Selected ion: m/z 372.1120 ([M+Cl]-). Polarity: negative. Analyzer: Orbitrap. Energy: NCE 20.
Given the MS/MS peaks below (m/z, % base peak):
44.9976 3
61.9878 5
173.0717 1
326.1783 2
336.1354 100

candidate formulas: C19H19N3O3 (-0.1 ppm), C12H24F4NO3P (-1.2 ppm), C16H26ClF2NS (-4.9 ppm); 24 CHNOPSFCl formulas within 5 ppm
formula: C19H19N3O3
fragments: 336.1354 C19H18N3O3-
rdbe: 12
smiles: COc1cccc(-c2cc(C(=O)Nc3cc(CO)ccc3C)[nH]n2)c1
